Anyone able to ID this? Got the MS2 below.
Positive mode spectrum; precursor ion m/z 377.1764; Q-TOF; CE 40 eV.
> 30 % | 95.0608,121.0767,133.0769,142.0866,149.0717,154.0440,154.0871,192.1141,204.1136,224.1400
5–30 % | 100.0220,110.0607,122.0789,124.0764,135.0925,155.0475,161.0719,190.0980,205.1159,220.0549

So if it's [M+H]+, the molecule itself is 377.1764 - 1.0073 = 376.1691 Da.
Within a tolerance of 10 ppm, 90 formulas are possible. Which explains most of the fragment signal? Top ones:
C14H25FN6O3S -0.4 ppm, 98%
C17H24N6O2S +2.6 ppm, 100%
C15H26FN4O4P +4.1 ppm, 99%
The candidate C17H24N6O2S wins on explained fragment intensity; error +2.6 ppm, RDBE 9.
Explained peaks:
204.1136 C11H14N3O+, loss of C6H11N3OS
192.1141 C10H14N3O+, loss of C7H11N3OS
154.0871 C8H12NO2+, loss of C9H13N5S
154.0440 C6H8N3S+, loss of C11H17N3O2
149.0717 C8H9N2O+, loss of C9H16N4OS
121.0767 C7H9N2+, loss of C10H16N4O2S
95.0608 C5H7N2+, loss of C12H18N4O2S
Substructure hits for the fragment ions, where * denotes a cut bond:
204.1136 *CCN1C(=O)CC(C*)C1c1cnn(C)c1
154.0871 *CC1CC(=O)N(CCOC)C1*
154.0440 *CNc1nc(C2CC2)ns1
95.0608 *C(*)c1cnn(C)c1
In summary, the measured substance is COCCN1C(=O)CC(CNc2nc(C3CC3)ns2)C1c1cnn(C)c1, of composition C17H24N6O2S.
